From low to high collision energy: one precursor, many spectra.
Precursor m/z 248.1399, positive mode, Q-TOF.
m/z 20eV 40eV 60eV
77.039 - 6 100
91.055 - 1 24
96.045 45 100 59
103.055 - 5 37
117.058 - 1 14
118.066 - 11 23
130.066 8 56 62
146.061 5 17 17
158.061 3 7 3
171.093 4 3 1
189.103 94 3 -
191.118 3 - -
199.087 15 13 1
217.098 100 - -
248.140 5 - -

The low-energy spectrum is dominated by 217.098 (C12H13N2O2+), the high-energy spectrum by 77.039 (C6H5+).
Question: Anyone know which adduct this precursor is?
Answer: [M+H]+
Question: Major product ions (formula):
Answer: 217.098 C12H13N2O2+, 199.087 C12H11N2O+, 189.103 C11H13N2O+, 146.061 C9H8NO+, 130.066 C9H8N+, 118.066 C8H8N+, 117.058 C8H7N+, 103.055 C8H7+
Question: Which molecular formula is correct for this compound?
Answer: C13H17N3O2
Question: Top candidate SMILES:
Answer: CNC(=O)c1ccccc1NC1CCN(C)C1=O
Question: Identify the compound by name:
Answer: N-methyl-2-[(1-methyl-2-oxopyrrolidin-3-yl)amino]benzamide
